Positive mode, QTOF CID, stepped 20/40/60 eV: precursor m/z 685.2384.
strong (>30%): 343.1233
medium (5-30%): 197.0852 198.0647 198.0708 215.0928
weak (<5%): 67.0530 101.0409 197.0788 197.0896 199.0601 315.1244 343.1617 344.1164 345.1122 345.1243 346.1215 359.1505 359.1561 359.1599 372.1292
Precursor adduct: [2M+H]+
Neutral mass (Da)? 342.1150
What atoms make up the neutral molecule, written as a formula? C17H18N4O2S
What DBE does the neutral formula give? 11
Resolved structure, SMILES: CCCCC(Sc1ccc2nnc(-c3ccccc3)n2n1)C(=O)O
